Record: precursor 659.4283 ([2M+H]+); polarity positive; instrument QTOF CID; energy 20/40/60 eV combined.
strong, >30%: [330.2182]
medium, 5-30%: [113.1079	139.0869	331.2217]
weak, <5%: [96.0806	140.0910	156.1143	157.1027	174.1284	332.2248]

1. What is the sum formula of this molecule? C19H27N3O2
2. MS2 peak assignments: 330.2182 C19H28N3O2+, 139.0869 C7H11N2O+, 113.1079 C6H13N2+
3. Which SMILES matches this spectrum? CCC1(CNC(=O)N2CC3CCC2CN3)OCCc2ccccc21
